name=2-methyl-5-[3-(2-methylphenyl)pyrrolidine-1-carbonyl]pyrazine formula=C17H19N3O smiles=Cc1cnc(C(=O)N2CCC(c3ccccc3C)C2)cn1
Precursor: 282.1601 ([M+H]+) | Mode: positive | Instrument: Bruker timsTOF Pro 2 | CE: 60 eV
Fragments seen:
[93.046,999] = C5H5N2+, [105.071,542] = C8H9+, [115.055,510] = C9H7+, [129.070,469] = C10H9+, [128.063,291] = C10H8+, [130.078,240] = C10H10+, [91.055,207] = C7H7+, [103.056,141] = C8H7+, [117.071,120] = C9H9+, [77.039,87] = C6H5+, [79.055,55] = C6H7+, [66.035,43] = C4H4N+, [127.054,31] = C10H7+, [89.040,30] = C7H5+, [145.100,29] = C11H13+, [111.055,25]
